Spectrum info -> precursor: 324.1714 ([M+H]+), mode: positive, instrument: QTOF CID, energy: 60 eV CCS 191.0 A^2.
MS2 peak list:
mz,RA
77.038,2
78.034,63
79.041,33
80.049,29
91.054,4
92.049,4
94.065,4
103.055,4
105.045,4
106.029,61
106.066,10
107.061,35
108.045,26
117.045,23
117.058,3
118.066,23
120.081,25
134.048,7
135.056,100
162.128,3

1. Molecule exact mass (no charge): 323.1634
2. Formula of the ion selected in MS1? C19H22N3O2+
3. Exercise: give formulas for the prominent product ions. 135.056 C7H7N2O+, 120.081 C8H10N+, 108.045 C6H6NO+, 107.061 C6H7N2+, 106.029 C6H4NO+, 80.049 C5H6N+, 79.041 C5H5N+, 78.034 C5H4N+
4. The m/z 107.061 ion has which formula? C6H7N2+
5. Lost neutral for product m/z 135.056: C12H15NO
6. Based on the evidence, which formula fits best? C19H21N3O2
7. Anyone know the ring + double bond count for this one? 11
8. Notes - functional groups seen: amide, benzene ring, pyridine
9. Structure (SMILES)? CC1CCCN(C(=O)CNC(=O)c2cccnc2)c2ccccc21
